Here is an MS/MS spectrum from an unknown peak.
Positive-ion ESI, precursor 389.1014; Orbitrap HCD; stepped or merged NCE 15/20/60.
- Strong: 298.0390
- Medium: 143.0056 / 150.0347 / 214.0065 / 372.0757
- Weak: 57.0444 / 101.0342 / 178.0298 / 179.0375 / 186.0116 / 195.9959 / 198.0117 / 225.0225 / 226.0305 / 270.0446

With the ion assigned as [M+NH4]+, the free molecule has mass 389.1014 - 18.0338 = 371.0676.
formula_candidates=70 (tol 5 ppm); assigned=C15H15ClFN3O5; error=-2.3 ppm; rdbe=9
Peak-by-peak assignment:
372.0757 C15H16ClFN3O5+, loss of ammonia from the adduct (H3N)
298.0390 C12H10ClFN3O3+, loss of C3H9NO2
143.0056 C7H5ClF+, loss of C8H14N4O5
Candidate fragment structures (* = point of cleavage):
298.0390 *C(C)Oc1cc(-n2c(=O)cnn(C)c2=O)c(F)cc1Cl
Spectrum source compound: CCOC(=O)C(C)Oc1cc(-n2c(=O)cnn(C)c2=O)c(F)cc1Cl, C15H15ClFN3O5.
